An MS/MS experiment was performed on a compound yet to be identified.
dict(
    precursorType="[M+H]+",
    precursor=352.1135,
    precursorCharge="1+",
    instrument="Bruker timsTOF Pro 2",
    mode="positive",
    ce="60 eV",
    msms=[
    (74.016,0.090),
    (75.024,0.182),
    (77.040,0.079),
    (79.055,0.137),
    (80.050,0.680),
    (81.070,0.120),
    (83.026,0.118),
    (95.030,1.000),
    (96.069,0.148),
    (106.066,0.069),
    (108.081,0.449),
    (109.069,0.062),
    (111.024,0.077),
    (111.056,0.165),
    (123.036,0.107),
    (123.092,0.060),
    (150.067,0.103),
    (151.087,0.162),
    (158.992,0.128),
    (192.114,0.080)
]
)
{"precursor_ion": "C16H19FN3O3S+", "fragments": "111.056 C5H7N2O+; 108.081 C7H10N+; 95.030 C6H4F+", "formula": "C16H18FN3O3S", "rdbe": "9", "groups": "sulfonamide, benzene ring, pyrrolidine, aryl fluoride", "smiles": "Cc1noc(C23CCCC2CN(S(=O)(=O)c2ccccc2F)C3)n1"}
